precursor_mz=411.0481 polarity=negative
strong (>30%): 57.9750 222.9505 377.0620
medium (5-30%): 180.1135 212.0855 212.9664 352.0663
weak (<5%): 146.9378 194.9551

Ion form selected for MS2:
[M-H]-
Predicted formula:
C16H21BrN4O2S
What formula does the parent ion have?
C16H20BrN4O2S-
From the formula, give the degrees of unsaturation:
8
Structural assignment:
O=C(CCN1CCCCC1)NNC(=S)NC(=O)c1ccc(Br)cc1
MS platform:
Orbitrap ID-X
Energy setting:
NCE 30%
